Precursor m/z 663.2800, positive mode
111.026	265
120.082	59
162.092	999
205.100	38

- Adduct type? [2M+H]+
- Predicted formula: C17H21N3O2S
- Substructures: amide; urea; benzene ring; thiophene
- Name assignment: N-{3-[1-({[1-(thiophen-2-yl)ethyl]carbamoyl}amino)ethyl]phenyl}acetamide
- Suggested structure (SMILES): CC(=O)Nc1cccc(C(C)NC(=O)NC(C)c2cccs2)c1
- Instrument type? Bruker timsTOF Pro 2
- Which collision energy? 60 eV
- CCS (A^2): 246.4
